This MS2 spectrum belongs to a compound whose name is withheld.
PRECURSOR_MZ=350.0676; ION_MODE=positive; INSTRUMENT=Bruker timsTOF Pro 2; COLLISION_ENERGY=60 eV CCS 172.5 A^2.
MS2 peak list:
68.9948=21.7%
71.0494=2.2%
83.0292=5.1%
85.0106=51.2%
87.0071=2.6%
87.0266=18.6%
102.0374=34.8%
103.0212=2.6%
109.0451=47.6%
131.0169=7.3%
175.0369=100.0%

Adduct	[M+H]+
Neutral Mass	349.0596
Fragments	175.0369 C8H6F3O+; 102.0374 C4H8NS+; 87.0266 C4H7S+; 85.0106 C4H5S+; 68.9948 CF3+
Formula	C14H14F3NO4S
Smiles	O=C(Cc1ccc(OC(F)(F)F)cc1)NC1(C(=O)O)CCSC1
